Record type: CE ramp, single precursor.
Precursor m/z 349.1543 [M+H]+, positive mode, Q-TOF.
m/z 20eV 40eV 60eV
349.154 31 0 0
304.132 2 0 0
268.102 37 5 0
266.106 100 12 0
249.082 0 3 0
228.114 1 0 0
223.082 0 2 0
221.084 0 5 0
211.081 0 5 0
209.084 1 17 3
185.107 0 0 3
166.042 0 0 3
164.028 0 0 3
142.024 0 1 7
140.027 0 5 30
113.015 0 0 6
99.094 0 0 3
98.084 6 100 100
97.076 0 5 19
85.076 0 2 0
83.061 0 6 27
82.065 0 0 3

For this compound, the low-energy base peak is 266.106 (C13H17ClN3O+) and the high-energy base peak is 98.084 (C5H10N2+).
Q: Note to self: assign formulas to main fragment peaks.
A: 266.106 C13H17ClN3O+; 209.084 C11H14ClN2+; 140.027 C7H7ClN+; 98.084 C5H10N2+; 97.076 C5H9N2+; 83.061 C4H7N2+
Q: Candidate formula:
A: C16H21ClN6O
Q: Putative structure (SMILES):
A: C(N)(=O)C(c1ccc(Cl)cc1)N1CCN(Cc2nncn2C)CC1
